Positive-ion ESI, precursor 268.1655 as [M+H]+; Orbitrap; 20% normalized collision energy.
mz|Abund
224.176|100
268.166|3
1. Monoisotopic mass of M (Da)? 267.1583
2. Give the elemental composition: C13H21N3O3
3. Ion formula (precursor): C13H22N3O3+
4. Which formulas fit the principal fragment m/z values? 224.176 C12H22N3O+
5. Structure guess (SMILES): n1c(C(C)(C)C)cc(N(CC)CCO)nc1C(=O)O
